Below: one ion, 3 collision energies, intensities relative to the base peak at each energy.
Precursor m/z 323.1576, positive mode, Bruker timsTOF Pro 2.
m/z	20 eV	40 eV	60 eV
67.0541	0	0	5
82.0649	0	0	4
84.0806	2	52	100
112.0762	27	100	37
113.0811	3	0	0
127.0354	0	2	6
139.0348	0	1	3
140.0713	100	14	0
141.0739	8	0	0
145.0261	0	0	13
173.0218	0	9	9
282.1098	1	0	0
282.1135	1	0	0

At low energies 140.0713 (C7H10NO2+) dominates the spectrum; 84.0806 (C5H10N+) does so at high energies.
1. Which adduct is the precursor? [M+H]+
2. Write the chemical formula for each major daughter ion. 140.0713 C7H10NO2+; 112.0762 C6H10NO+; 84.0806 C5H10N+
3. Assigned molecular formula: C17H20F2N2O2
4. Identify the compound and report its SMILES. O=C(CN1CCCCC1=O)NCC1(c2ccc(F)cc2F)CC1
